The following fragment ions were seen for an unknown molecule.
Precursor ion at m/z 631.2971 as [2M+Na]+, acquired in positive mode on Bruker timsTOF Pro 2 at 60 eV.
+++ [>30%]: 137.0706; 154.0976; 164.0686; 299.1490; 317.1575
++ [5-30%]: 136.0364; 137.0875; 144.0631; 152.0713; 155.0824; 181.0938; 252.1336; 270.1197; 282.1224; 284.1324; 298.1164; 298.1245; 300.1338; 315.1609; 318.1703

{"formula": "C15H20N4O3", "smiles": "Cc1ocnc1C(=O)NCC1CCCOC1c1cnn(C)c1"}
